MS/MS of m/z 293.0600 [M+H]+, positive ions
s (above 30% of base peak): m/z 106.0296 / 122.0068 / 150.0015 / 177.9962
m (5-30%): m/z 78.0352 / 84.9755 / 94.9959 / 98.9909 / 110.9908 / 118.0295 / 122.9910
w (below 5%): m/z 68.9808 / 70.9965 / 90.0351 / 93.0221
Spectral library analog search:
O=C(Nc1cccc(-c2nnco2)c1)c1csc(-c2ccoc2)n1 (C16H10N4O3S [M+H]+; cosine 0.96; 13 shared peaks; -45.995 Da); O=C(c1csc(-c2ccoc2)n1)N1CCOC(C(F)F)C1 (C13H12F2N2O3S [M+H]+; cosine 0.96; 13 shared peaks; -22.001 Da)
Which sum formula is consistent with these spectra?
C13H12N2O4S
Identify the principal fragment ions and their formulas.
177.9962 C8H4NO2S+, 150.0015 C7H4NOS+, 122.0068 C6H4NS+, 106.0296 C6H4NO+, 78.0352 C5H4N+
Give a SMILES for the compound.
O=C(O)C1CCN(C(=O)c2csc(-c3ccoc3)n2)C1
Instrument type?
Bruker timsTOF Pro 2
Which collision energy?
60 eV
Collision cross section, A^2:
163.4
